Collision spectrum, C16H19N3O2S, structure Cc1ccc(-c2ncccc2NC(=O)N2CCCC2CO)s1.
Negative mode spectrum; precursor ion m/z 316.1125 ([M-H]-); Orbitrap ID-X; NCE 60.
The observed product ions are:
# dominant, >30%
155.0608 / 131.0609
# intermediate, 5-30%
41.9981 [CNO-] / 189.0485 [C10H9N2S-] / 117.0453 / 174.0249 [C9H6N2S-] / 70.0293 [C3H4NO-] / 215.0284 [C11H7N2OS-] / 182.0482
